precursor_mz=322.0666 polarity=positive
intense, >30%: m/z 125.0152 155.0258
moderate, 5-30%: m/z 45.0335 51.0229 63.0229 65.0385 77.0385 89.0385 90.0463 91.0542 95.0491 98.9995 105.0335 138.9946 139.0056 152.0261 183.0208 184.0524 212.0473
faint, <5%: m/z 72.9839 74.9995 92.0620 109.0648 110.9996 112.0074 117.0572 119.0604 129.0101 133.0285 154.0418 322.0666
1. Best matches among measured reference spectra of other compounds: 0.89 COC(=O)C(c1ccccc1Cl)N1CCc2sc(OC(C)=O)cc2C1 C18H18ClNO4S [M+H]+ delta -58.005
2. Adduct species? [M+H]+
3. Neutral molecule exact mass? 321.0590
4. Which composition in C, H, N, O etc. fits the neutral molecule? C16H16ClNO2S
5. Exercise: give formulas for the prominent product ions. 155.0258 C8H8ClO+; 125.0152 C7H6Cl+; 91.0542 C7H7+
6. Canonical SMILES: COC(=O)C(c1ccccc1Cl)N1CCc2ccsc2C1
7. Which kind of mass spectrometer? Orbitrap ID-X, MSn scans merged into one pseudo-MS2
8. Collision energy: NCE 20/30/40/60 merged
